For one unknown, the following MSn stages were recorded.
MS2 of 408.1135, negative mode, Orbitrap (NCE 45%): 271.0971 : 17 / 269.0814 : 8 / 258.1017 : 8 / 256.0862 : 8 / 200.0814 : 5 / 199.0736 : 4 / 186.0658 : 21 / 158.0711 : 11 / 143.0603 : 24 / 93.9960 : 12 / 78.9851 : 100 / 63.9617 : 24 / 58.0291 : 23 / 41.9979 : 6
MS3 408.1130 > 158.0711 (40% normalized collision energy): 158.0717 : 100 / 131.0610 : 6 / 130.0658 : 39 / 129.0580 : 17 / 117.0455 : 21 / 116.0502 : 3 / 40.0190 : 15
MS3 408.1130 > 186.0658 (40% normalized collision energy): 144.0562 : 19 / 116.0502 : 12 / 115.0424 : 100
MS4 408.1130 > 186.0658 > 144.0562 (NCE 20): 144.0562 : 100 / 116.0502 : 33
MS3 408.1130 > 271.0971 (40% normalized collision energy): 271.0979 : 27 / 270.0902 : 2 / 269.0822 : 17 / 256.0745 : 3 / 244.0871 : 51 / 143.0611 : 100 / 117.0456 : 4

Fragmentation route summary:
C20H18N5O3S- -(C3H7NO3S)-> C17H11N4-
1. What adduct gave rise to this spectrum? [M-H]-
2. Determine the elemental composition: C20H19N5O3S
3. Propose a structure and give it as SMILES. CC(=O)N1N=C(c2ccccc2NS(C)(=O)=O)CC1c1cccc2nccnc12
